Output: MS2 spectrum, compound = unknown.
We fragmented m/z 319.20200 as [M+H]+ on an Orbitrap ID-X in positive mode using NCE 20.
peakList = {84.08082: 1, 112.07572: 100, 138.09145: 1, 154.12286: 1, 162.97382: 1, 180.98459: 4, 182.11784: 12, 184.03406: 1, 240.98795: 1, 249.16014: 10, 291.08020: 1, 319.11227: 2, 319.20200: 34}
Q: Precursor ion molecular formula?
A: C18H27N2O3+
Q: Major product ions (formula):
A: 249.16014 C14H21N2O2+; 182.11784 C10H16NO2+; 112.07572 C6H10NO+
Q: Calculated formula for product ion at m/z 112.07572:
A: C6H10NO+
Q: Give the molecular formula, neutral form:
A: C18H26N2O3
Q: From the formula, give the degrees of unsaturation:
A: 7
Q: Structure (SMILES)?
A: CCCC(=O)N1CCC(C(=O)Nc2ccc(OCC)cc2)CC1
